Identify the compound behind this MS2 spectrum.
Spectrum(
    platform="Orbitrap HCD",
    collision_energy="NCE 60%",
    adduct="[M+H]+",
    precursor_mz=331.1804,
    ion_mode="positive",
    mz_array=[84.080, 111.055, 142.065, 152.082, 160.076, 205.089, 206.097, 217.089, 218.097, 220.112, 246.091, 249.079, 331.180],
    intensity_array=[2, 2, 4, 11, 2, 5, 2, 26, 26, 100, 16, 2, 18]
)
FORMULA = C22H22N2O
SMILES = c12ccccc1c(C(=O)N1CCCCC1)c(C)c(-c1ccccc1)n2
